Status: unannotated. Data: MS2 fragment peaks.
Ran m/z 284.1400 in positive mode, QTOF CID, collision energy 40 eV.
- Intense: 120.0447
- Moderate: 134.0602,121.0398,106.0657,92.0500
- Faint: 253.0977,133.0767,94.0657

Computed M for [M+H]+: 284.1400 - 1.0073 = 283.1327
Taking C16H17N3O2 from the 20 candidates at 10 ppm (+2.3 ppm error, RDBE 10).
Assign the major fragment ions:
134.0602 C8H8NO+, loss of C8H10N2O
120.0447 C7H6NO+, loss of C9H12N2O
106.0657 C7H8N+, loss of C9H10N2O2
92.0500 C6H6N+, loss of C10H12N2O2
Substructures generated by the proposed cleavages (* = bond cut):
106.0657 *CCc1cccnc1
92.0500 *Cc1cccnc1
Final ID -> CNC(=O)c1ccc(NC(=O)CCc2cccnc2)cc1 | C16H17N3O2
